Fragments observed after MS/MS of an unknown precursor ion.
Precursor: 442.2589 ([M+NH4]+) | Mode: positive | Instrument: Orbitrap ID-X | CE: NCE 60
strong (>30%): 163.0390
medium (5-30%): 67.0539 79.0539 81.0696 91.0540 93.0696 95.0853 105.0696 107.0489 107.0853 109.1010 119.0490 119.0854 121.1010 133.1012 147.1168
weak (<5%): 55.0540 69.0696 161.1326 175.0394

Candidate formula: C26H32O5
Natural-product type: Shikimates and Phenylpropanoids / Coumarins / Simple coumarins
What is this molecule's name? Coumarin, 7-((decahydro-6-hydroxy-5,5,8a-trimethyl-2-methylene-1-naphthyl)methoxy)-, acetate
Any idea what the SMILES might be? C(Oc1ccc2ccc(=O)oc2c1)C1C(=C)CCC2C(C)(C)C(OC(C)=O)CCC12C
Family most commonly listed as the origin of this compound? Apiaceae
